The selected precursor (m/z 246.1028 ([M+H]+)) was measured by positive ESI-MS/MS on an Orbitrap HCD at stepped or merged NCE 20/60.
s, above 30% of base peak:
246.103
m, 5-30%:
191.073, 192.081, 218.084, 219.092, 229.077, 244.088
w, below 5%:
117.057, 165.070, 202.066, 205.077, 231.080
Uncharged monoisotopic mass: 245.0953
Which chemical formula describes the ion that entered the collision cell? C16H12N3+
Q: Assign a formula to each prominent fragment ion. 229.077 C16H9N2+, 219.092 C15H11N2+, 218.084 C15H10N2+
Give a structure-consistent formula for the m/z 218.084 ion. C15H10N2+
Precursor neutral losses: H3N (ammonia) to 229.077; CHN (hydrogen cyanide) to 219.092
Give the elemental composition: C16H11N3
Total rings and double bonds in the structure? 13
What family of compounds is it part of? Organoheterocyclic compounds > Indoles and derivatives > Indoles
Which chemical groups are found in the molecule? nitrile; benzene ring; pyridine; indole
Assigned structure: N#CC(=Cc1cccnc1)c1c[nH]c2ccccc12
Library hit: Paprotrain
